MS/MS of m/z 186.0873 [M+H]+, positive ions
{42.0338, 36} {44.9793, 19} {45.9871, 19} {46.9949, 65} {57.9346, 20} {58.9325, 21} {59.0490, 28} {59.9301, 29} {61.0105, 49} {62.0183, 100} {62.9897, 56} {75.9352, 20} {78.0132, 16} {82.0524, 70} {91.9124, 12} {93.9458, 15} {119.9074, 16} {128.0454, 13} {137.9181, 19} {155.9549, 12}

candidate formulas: C7H11N3O3 (-0.1 ppm), C5H13F2N3S (+1.1 ppm)
formula: C7H11N3O3
rdbe: 4
class: Azoles / Imidazoles
smiles: Cc1ncc([N+](=O)[O-])n1CC(C)O
name: Secnidazole
instrument: Orbitrap ID-X
collision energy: 60% (normalized)
